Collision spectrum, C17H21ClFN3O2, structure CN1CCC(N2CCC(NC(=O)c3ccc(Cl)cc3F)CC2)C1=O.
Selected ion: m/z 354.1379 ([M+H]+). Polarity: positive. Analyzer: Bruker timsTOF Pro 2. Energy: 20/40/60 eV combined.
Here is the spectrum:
S [above 30% of base peak]: 127.0870, 354.1384
M [5-30%]: 99.0921, 110.0967, 156.9854, 181.1338, 226.0428, 240.0592, 283.1010
W [below 5%]: 82.0649
